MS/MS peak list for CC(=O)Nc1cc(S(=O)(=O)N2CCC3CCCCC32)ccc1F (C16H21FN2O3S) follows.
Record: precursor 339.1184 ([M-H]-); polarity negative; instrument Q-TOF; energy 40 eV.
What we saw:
- > 30 %: 131.0378	194.9993	319.1122
